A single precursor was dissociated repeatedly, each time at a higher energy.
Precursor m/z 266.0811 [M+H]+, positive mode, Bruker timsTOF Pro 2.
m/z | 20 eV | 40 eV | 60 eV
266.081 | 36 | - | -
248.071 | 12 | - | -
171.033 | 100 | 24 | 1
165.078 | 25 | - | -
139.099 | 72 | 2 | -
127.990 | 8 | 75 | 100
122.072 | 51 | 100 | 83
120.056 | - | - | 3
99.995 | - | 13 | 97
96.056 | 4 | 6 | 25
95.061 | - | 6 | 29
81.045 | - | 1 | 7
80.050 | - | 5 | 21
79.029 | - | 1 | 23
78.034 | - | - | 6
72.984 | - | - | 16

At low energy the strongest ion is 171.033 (C7H8ClN2O+), but at high energy 127.990 (C5H3ClNO+) outgrows it.
Formula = C11H12ClN5O
Smiles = O=C(NCCNc1ncccn1)c1cc(Cl)c[nH]1
Name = 4-chloro-N-{2-[(pyrimidin-2-yl)amino]ethyl}-1H-pyrrole-2-carboxamide
